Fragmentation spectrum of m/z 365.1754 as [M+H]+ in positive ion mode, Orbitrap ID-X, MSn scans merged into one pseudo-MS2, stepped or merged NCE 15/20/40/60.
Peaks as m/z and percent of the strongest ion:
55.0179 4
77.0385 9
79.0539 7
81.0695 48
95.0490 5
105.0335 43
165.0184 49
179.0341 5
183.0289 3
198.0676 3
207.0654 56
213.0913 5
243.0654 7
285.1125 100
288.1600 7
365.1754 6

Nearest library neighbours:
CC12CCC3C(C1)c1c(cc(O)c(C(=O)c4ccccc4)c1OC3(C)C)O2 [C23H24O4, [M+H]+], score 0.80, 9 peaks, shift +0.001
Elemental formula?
C23H24O4
MS2 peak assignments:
285.1125 C17H17O4+; 243.0654 C14H11O4+; 213.0913 C14H13O2+; 105.0335 C7H5O+; 95.0490 C6H7O+; 81.0695 C6H9+; 79.0539 C6H7+; 77.0385 C6H5+
Compound:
Clusiacyclol A
Annotation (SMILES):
CC12CCC3C1C(c1c(cc(O)c(C(=O)c4ccccc4)c1O)O2)C3(C)C
